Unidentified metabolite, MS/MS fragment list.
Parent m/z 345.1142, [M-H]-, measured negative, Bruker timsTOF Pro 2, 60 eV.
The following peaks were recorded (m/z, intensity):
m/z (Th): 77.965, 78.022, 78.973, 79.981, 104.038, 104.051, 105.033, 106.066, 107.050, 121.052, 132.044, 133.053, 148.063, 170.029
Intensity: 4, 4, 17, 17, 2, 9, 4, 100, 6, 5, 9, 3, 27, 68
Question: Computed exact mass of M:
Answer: 346.1212
Question: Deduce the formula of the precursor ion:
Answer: C15H17N6O2S-
Question: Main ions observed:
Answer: 170.029 C7H8NO2S-, 148.063 C6H6N5-, 121.052 C5H5N4-, 79.981 H2NO2S-, 78.973 HNO2S-
Question: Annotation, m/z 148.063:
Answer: C6H6N5-
Question: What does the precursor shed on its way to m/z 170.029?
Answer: C8H9N5
Question: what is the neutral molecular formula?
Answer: C15H18N6O2S
Question: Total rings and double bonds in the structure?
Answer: 10
Question: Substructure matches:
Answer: aniline nitrogen; sulfonamide; benzene ring
Question: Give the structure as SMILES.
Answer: Cc1ccc(S(=O)(=O)NCCNc2ccc3nc(C)nn3n2)cc1
